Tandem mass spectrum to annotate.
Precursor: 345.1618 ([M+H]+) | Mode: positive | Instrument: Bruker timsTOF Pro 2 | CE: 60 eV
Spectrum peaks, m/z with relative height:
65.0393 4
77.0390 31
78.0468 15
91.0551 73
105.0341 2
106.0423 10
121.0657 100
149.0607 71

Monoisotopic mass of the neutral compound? 344.1536
Diagnostic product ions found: 77.0390 = phenyl
Assigned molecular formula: C19H21FN2O3
Structural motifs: amide; methoxy; benzene ring; aryl fluoride
Predicted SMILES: COc1ccc(C(=O)NCCNC(=O)Cc2ccc(F)cc2)c(C)c1
